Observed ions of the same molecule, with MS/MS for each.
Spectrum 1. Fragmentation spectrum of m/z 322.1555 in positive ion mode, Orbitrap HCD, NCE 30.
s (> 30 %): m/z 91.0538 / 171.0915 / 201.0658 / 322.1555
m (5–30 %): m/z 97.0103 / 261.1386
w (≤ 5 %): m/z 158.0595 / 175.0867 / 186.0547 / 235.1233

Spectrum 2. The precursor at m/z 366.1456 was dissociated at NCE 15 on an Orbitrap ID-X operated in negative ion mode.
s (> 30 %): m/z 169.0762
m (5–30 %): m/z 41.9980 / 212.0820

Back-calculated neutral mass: 321.1482 from 322.1555 as [M+H]+; 321.1474 from 366.1456 as [M+HCOO]-.
Formula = C19H19N3O2
Fragments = from the [M+HCOO]- precursor, 212.0820 C12H10N3O-, 41.9980 CNO-
Smiles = CC(NC(=O)OCc1ccccc1)c1ncc(-c2ccccc2)[nH]1
